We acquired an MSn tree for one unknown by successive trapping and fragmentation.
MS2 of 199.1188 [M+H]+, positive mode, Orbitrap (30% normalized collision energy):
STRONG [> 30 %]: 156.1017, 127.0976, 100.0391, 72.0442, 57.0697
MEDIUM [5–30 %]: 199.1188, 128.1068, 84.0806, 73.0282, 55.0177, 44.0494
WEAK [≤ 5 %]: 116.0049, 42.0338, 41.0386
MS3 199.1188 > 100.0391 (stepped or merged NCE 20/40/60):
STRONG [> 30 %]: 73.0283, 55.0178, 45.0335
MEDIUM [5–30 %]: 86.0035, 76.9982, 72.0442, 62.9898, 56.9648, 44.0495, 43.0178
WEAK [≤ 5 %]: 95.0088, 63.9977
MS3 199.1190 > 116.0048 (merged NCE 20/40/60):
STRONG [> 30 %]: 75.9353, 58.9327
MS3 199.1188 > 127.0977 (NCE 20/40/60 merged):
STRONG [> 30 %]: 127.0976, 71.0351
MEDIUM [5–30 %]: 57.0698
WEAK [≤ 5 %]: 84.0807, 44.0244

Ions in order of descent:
C8H15N4O2+ -(C3H4O2)-> C5H11N4+
Proposed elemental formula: C8H14N4O2
Deduced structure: CC(C(=O)O)n1nnnc1C(C)(C)C
